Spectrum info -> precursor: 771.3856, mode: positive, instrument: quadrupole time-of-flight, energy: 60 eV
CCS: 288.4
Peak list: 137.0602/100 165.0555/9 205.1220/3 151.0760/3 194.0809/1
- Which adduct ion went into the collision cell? [2M+H]+
- Predicted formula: C22H27NO5
- Determine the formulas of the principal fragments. 205.1220 C13H17O2+, 165.0555 C9H9O3+, 151.0760 C9H11O2+, 137.0602 C8H9O2+
- Structural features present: amide, methoxy, benzene ring
- Give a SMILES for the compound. COc1cc(OC)cc(C(=O)NCc2ccc(OC3CCCC3)c(OC)c2)c1
- What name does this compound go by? N-{[4-(cyclopentyloxy)-3-methoxyphenyl]methyl}-3,5-dimethoxybenzamide
